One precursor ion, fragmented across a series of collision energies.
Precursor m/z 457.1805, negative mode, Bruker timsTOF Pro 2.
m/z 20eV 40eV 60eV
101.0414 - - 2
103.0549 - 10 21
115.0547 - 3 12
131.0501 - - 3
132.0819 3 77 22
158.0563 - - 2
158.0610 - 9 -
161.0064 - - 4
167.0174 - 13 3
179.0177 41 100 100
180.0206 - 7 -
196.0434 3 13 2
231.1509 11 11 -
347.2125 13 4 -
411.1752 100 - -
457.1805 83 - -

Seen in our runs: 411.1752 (C23H27N2O3S-) tops the low-energy scan, 179.0177 (C9H7O2S-) tops the high-energy scan.
Identify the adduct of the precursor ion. [M+HCOO]-
Main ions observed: 411.1752 C23H27N2O3S-; 347.2125 C23H27N2O-; 231.1509 C14H19N2O-; 196.0434 C9H10NO2S-; 179.0177 C9H7O2S-; 167.0174 C8H7O2S-; 132.0819 C9H10N-; 115.0547 C9H7-
Write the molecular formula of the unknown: C23H28N2O3S
Can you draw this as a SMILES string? O=C(NCC1CS(=O)(=O)c2ccccc21)NC1CCCC(c2ccccc2)CC1
